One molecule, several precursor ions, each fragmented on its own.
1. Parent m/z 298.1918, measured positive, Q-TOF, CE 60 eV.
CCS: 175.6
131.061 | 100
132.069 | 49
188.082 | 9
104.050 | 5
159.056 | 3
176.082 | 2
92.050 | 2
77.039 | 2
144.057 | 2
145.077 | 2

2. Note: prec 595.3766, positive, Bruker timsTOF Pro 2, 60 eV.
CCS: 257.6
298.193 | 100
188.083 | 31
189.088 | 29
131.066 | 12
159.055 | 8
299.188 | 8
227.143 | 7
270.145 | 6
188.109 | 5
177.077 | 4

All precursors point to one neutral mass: 297.1845 from 298.1918 as [M+H]+, 297.1847 from 595.3766 as [2M+H]+.
{"formula": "C18H23N3O", "fragments": "from the [2M+H]+ precursor, 298.193 C18H24N3O+, 188.083 C10H10N3O+, 159.055 C9H7N2O+", "smiles": "CC(C)C1N(C(=O)c2cccc3ncn(C)c23)CC12CCC2"}
